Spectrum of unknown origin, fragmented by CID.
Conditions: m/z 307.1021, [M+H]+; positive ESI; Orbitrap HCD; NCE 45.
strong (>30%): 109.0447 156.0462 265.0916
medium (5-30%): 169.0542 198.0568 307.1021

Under [M+H]+, neutral M equals 307.1021 - 1.0073 = 306.0948 Da.
Q: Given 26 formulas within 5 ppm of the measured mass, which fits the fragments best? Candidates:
C13H17ClF2N2O2 +0.5 ppm, 100%
C14H15FN4OS -0.8 ppm, 100%
C11H13F3N4O3 +2.8 ppm, 100%
Coverage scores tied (C14H15FN4OS, C11H13F3N4O3); formula set to C14H15FN4OS (-0.8 ppm, RDBE 9).
Top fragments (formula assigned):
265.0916 C12H14FN4S+, loss of ketene (C2H2O)
198.0568 C7H10N4OS+, loss of C7H6F
169.0542 C6H9N4S+, loss of C8H7FO
156.0462 C5H8N4S+, loss of C9H8FO
109.0447 C7H6F+, loss of C7H10N4OS; fluorobenzyl
ID: CC(=O)N1CCCn2c(SCc3ccc(F)cc3)nnc21  FORMULA: C14H15FN4OS
